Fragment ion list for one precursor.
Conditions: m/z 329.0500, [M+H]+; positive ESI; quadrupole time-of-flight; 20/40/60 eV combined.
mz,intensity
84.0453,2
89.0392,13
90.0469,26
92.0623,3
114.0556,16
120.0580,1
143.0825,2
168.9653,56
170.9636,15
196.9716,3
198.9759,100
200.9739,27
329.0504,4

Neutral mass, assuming [M+H]+: 329.0500 - 1.0073 = 328.0427 Da.
The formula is C13H17BrN2O3 (+1.4 ppm, RDBE 6).
Fragment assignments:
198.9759 C8H8BrO+, loss of C5H10N2O2
168.9653 C7H6Br+, loss of C6H12N2O3
114.0556 C5H8NO2+, loss of C8H10BrNO
90.0469 C7H6+, loss of C6H12BrN2O3
89.0392 C7H5+, loss of C6H13BrN2O3
Candidate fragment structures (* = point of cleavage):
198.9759 *Cc1ccc(Br)cc1OC
168.9653 *Cc1ccc(Br)cc1*
114.0556 *C(=O)N1CC(CO)C1
The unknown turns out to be N-[(4-bromo-2-methoxyphenyl)methyl]-3-(hydroxymethyl)azetidine-1-carboxamide; its formula is C13H17BrN2O3 and its SMILES is COc1cc(Br)ccc1CNC(=O)N1CC(CO)C1.
